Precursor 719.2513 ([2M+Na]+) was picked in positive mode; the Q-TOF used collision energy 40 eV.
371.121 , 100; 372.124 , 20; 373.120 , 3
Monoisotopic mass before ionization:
348.1308
Molecular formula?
C18H21FN2O2S
